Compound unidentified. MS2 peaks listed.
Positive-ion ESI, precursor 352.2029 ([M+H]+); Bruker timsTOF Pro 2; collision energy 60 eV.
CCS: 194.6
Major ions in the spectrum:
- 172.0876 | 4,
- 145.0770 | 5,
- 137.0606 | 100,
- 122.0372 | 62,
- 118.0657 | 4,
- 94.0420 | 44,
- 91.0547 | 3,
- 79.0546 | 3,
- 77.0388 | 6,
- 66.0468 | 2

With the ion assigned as [M+H]+, the free molecule has mass 352.2029 - 1.0073 = 351.1956.
At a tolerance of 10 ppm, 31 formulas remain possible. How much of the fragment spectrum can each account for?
C14H25N9S +0.7 ppm, 100%
C21H25N3O2 +2.7 ppm, 100%
C16H26ClN7 +5.1 ppm, 100%
The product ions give C21H25N3O2 and C14H25N9S the same support; formula: C21H25N3O2 (+2.7 ppm, RDBE 11).
Main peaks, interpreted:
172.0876 C10H10N3+, loss of C11H16O2
145.0770 C9H9N2+, loss of C12H17NO2
137.0606 C8H9O2+, loss of C13H17N3
118.0657 C8H8N+, loss of C13H18N2O2
94.0420 C4H4N3+, loss of C17H22O2
91.0547 C7H7+, loss of C14H19N3O2; benzyl/tropylium
77.0388 C6H5+, loss of C15H21N3O2; phenyl
Fragments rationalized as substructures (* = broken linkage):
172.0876 *Nc1cnn(-c2ccccc2)c1C
145.0770 *c1cnn(-c2ccccc2)c1*
137.0606 *Cc1ccc(O*)c(OC)c1
94.0420 *Nc1cnn(*)c1C
The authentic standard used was N-{[3-methoxy-4-(propan-2-yloxy)phenyl]methyl}-5-methyl-1-phenyl-1H-pyrazol-4-amine, C21H25N3O2, SMILES COc1cc(CNc2cnn(-c3ccccc3)c2C)ccc1OC(C)C.
